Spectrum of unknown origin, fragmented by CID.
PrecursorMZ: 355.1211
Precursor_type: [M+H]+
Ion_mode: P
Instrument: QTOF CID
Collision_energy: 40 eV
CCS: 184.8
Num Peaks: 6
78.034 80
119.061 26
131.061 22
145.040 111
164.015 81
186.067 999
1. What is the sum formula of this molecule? C18H15FN4O3
2. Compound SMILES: COC(=O)c1cc(F)ccc1NC(=O)c1cnn(-c2ccccn2)c1C
